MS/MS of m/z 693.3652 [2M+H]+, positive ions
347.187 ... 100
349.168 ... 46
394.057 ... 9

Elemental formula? C21H22N4O
Interpreted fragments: 347.187 C21H23N4O+
Instrument: Bruker timsTOF Pro 2
Which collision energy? 20 eV
Collision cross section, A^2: 245.1
